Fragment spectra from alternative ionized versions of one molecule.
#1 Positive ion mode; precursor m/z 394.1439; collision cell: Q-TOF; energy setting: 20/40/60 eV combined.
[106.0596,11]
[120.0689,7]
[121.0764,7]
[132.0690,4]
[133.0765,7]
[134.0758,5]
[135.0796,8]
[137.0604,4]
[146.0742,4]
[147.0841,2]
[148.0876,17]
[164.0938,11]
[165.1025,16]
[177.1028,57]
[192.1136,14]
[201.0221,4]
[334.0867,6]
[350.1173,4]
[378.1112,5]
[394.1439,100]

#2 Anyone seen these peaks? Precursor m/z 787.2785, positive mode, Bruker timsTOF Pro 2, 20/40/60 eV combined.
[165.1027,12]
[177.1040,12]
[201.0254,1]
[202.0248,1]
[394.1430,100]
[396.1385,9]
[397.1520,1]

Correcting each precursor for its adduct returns 393.1366 from 394.1439 as [M+H]+; 393.1356 from 787.2785 as [2M+H]+.
Q: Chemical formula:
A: C18H23N3O5S
Q: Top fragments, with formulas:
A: from the [2M+H]+ precursor, 394.1430 C18H24N3O5S+, 165.1027 C9H13N2O+
Q: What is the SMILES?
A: COc1ccc(S(=O)(=O)NCc2ccc(N3CCOCC3)nc2)cc1OC
